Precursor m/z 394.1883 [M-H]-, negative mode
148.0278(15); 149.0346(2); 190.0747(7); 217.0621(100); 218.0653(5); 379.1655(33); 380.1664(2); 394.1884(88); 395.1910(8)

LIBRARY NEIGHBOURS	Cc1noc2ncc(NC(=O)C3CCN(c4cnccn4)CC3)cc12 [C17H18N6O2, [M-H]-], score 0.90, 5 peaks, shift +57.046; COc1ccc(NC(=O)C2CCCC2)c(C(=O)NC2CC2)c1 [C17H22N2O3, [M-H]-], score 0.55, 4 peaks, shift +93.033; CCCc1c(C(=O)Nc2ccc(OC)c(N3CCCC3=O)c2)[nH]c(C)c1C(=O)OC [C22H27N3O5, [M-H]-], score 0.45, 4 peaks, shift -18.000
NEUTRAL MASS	395.1957
FORMULA	C21H25N5O3
PRECURSOR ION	C21H24N5O3-
FRAGMENTS	379.1655 C20H21N5O3-; 217.0621 C11H9N2O3-
GROUPS	amide; lactam; methoxy; benzene ring; piperidine; pyrimidine
SMILES	C1CCN(c2cc(NC(=O)C3CCN(c4ncccn4)CC3)ccc2OC)C1=O
INSTRUMENT	Bruker timsTOF Pro 2
COLLISION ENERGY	20/40/60 eV combined
CCS	209.6
